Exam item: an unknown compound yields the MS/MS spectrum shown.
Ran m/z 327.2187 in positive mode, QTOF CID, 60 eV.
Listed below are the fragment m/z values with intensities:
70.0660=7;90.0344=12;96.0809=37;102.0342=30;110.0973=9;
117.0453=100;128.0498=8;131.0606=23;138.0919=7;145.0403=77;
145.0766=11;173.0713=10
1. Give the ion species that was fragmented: [M+H]+
2. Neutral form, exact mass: 326.2107
3. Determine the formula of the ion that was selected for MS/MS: C19H27N4O+
4. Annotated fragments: 173.0713 C10H9N2O+, 145.0766 C9H9N2+, 145.0403 C8H5N2O+, 131.0606 C8H7N2+, 117.0453 C7H5N2+, 102.0342 C7H4N+, 96.0809 C6H10N+, 90.0344 C6H4N+
5. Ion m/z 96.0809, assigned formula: C6H10N+
6. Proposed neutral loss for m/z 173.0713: C9H18N2
7. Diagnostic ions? 70.0660 = pyrrolinium (proline/pyrrolidine immonium)
8. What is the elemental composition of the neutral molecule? C19H26N4O
9. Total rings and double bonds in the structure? 9
10. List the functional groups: amide; tertiary amine; nitrile; benzene ring; piperidine; pyrrolidine
11. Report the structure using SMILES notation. N#Cc1cccc(NC(=O)CCN2CCC(N3CCCC3)CC2)c1
12. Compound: N-(3-cyanophenyl)-3-[4-(pyrrolidin-1-yl)piperidin-1-yl]propanamide
